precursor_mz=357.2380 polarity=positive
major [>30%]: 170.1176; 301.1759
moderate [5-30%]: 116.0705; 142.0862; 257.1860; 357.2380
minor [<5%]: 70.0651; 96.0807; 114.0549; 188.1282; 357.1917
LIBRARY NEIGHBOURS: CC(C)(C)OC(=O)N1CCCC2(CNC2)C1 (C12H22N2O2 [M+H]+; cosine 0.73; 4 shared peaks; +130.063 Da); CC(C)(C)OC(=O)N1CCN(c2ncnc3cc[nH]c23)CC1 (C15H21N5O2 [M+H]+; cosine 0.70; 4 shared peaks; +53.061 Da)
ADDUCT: [M+H]+
NEUTRAL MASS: 356.2311
FORMULA: C18H32N2O5
FRAGMENTS: 301.1759 C14H25N2O5+, 257.1860 C13H25N2O3+, 188.1282 C9H18NO3+, 170.1176 C9H16NO2+, 142.0862 C7H12NO2+, 116.0705 C5H10NO2+, 114.0549 C5H8NO2+
GROUPS: ester, tertiary amine, carbamate, piperidine
SMILES: CC(C)(C)OC(=O)NC1CC(OC2CCN(CC(=O)OCC)CC2)C1
INSTRUMENT: Orbitrap ID-X
COLLISION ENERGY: NCE 30
